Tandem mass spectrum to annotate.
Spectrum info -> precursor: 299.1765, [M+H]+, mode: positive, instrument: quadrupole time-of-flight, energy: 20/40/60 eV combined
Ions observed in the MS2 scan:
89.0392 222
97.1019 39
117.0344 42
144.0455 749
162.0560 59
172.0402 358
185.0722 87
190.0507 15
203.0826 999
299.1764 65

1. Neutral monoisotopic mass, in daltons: 298.1681
2. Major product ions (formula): 203.0826 C11H11N2O2+, 172.0402 C10H6NO2+, 144.0455 C9H6NO+
3. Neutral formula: C18H22N2O2
4. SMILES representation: CC1CCCCC1N(C)C(=O)c1cc2ccccc2c(=O)[nH]1
5. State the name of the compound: N-methyl-N-(2-methylcyclohexyl)-1-oxo-1,2-dihydroisoquinoline-3-carboxamide
